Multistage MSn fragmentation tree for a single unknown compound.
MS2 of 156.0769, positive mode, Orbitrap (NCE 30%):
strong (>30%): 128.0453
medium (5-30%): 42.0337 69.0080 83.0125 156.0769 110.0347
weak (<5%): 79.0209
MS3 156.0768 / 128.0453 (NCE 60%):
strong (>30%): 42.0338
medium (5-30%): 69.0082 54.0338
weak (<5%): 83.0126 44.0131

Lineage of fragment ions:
C6H10N3O2+, minus C2H4 gives C4H6N3O2+
Question: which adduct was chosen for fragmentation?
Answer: [M+H]+
Question: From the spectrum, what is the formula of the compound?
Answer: C6H9N3O2
Question: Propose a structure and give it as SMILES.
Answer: CCn1nnc(C)c1C(=O)O
